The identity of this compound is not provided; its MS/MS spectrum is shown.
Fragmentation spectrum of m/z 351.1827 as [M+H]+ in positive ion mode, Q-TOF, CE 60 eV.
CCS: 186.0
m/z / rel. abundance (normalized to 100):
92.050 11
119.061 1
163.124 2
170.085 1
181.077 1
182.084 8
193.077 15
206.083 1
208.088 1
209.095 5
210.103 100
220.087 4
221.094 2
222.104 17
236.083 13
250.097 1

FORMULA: C20H22N4O2
SMILES: CC(C)(C)C(=O)NCC(=O)Nc1cccc(-c2nc3ccccc3[nH]2)c1
